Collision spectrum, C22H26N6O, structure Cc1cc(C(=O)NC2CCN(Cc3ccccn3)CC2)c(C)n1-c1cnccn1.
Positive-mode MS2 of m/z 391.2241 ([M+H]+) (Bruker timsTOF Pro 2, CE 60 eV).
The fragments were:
low abundance: 79.029 104.050 120.054 170.072 | less abundant: 131.061 145.077 157.065 159.056 171.080 172.088 | abundant: 200.082
CCS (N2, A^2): 199.8
